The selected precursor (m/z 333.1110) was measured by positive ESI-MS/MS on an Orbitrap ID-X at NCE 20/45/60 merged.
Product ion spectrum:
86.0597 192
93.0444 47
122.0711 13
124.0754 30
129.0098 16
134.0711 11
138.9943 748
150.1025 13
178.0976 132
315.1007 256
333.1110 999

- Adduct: [M+H]+
- Neutral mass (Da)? 332.1040
- Possible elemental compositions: C16H17ClN4O2 (-0.8 ppm), C9H17ClN10S (-2.9 ppm), C14H21O7P (+3.7 ppm), C12H18FN4O4P (-3.8 ppm), C10H21FN2O7S (-4.9 ppm); 40 CHNOPSFCl formulas within 5 ppm
- MolecularFormula: C16H17ClN4O2
- Major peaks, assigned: 315.1007 C16H16ClN4O+; 138.9943 C7H4ClO+; 86.0597 C4H8NO+
- Tentative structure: c1(C(=O)NCc2nccc(N3CCOCC3)n2)ccccc1Cl
